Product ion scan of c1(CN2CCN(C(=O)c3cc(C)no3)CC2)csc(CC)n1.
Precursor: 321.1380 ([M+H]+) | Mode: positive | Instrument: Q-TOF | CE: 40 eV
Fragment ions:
ProductMz = 70.9951,126.0380,128.0335
Abund = 33,100,5
annotation = -,C6H8NS+,-
